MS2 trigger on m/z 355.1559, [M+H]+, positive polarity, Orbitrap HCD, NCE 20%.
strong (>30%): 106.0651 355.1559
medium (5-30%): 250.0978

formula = C22H18N4O
precursor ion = C22H19N4O+
groups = amide; benzene ring; pyridine
smiles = O=C(NCCc1ccncc1)c1cc(-c2ccncc2)nc2ccccc12
